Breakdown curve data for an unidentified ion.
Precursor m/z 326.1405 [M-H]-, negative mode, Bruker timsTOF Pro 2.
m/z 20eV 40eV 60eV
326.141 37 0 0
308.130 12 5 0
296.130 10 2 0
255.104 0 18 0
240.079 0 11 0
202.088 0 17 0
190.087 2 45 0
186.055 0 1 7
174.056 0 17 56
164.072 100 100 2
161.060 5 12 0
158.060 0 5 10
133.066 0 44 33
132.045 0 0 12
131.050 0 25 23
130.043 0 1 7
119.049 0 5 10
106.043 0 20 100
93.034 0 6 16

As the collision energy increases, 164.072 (C9H10NO2-) gives way to 106.043 (C7H6O-) as the dominant ion.
- What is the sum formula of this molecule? C19H21NO4
- Candidate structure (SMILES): COc1cc(C(=O)NC2(CO)COc3ccccc3C2)ccc1C
